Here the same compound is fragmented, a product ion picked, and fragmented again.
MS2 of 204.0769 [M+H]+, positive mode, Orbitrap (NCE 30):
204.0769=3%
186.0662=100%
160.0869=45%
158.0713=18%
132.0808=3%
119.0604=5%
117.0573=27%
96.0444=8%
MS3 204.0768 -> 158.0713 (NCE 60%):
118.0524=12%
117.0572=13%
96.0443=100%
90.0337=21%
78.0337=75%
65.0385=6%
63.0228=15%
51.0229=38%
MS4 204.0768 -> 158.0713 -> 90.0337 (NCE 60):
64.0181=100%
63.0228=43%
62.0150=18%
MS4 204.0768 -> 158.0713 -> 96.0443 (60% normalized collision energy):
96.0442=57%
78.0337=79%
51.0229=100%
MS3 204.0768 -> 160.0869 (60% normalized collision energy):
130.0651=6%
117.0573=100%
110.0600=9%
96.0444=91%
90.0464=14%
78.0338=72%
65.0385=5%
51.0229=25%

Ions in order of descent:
C10H10N3O2+ -(CH2O2)-> C9H8N3+
C10H10N3O2+ -(CO2)-> C9H10N3+
Formula	C10H9N3O2
Smiles	Cc1cc(C(=O)O)nn1-c1ccccn1
